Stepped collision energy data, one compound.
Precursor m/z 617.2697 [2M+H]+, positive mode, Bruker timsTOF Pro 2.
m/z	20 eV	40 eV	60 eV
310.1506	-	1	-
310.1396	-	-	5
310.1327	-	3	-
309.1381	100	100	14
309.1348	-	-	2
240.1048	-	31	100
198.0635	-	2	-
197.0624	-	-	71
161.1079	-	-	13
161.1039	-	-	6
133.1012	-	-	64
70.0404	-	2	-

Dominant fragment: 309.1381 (C14H21N4O2S+) at low energy, 240.1048 (C12H18NO2S+) at high energy.
Fragments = 309.1381 C14H21N4O2S+; 240.1048 C12H18NO2S+; 197.0624 C10H13O2S+; 133.1012 C10H13+
Formula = C14H20N4O2S
Smiles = CC(C)(C)c1ccc(S(=O)(=O)NCCn2cnnc2)cc1
